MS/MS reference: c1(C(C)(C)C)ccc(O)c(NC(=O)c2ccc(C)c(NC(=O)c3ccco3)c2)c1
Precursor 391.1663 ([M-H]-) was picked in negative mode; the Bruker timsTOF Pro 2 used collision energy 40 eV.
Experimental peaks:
mz <- c(391.1683, 373.1561, 323.1410, 305.1306, 279.1506, 190.0877, 175.0634, 164.1079)
intensity <- c(8, 4, 100, 17, 4, 64, 5, 5)
